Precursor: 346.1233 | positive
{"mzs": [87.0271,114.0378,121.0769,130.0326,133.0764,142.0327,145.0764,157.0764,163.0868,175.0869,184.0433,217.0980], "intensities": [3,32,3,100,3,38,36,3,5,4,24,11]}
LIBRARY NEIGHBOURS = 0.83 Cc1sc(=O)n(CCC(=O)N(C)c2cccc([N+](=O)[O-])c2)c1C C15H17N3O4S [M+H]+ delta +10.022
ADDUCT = [M+H]+
CANDIDATE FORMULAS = C17H19N3O3S (+3.8 ppm), C19H20ClNO3 (+8.3 ppm), C10H16FN9O2S (+8.3 ppm); 68 CHNOPSFCl formulas within 10 ppm
FORMULA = C17H19N3O3S
PRECURSOR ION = C17H20N3O3S+
GROUPS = amide; lactam; benzene ring; thiazole
SMILES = c12ccccc1NC(=O)CCN2C(=O)CCn1c(C)c(C)sc1=O
INSTRUMENT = Bruker timsTOF Pro 2
COLLISION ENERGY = 40 eV
